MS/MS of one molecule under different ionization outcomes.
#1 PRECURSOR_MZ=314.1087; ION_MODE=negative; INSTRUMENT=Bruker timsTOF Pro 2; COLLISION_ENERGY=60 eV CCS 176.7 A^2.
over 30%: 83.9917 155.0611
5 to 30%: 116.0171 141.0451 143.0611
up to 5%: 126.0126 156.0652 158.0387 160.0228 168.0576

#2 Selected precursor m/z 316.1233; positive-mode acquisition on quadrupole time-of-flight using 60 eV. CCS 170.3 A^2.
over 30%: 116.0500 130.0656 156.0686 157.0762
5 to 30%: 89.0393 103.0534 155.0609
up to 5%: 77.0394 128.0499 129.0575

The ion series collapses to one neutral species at 315.1160 from 314.1087 as [M-H]-, 315.1160 from 316.1233 as [M+H]+.
{"formula": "C15H17N5OS", "fragments": "from the [M+H]+ precursor, 157.0762 C10H9N2+; 156.0686 C10H8N2+; 155.0609 C10H7N2+; 128.0499 C9H6N+; 89.0393 C7H5+", "smiles": "COCCc1nsc(NCc2ccccc2-c2ncc[nH]2)n1", "name": "N-{[2-(1H-imidazol-2-yl)phenyl]methyl}-3-(2-methoxyethyl)-1,2,4-thiadiazol-5-amine"}
